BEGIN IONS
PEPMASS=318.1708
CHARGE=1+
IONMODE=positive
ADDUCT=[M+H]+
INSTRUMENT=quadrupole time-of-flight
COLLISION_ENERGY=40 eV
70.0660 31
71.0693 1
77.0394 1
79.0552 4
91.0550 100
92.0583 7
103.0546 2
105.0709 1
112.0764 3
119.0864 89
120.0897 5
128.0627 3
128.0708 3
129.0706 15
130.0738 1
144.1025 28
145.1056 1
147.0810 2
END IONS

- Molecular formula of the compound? C18H23NO4
- Which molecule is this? methyl 2-{1-[(1s,3s)-3-hydroxy-1-phenylcyclobutanecarbonyl]pyrrolidin-2-yl}acetate
- Structure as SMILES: COC(=O)CC1CCCN1C(=O)C1(c2ccccc2)CC(O)C1
